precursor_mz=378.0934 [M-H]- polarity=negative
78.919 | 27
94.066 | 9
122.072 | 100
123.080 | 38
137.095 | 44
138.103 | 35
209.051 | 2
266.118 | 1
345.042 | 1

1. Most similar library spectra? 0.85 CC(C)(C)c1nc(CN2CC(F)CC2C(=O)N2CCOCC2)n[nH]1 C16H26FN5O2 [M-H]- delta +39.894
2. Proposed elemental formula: C16H22BrN5O
3. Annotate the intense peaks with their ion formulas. 138.103 C7H12N3-, 122.072 C6H8N3-, 78.919 Br-
4. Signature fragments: 78.919 = bromide
5. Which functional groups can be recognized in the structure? amide, tertiary amine, benzene ring, aryl bromide
6. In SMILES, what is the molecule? CN(Cc1n[nH]c(C(C)(C)C)n1)C(C(N)=O)c1cccc(Br)c1
7. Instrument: Bruker timsTOF Pro 2
8. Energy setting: 60 eV
9. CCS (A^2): 187.2
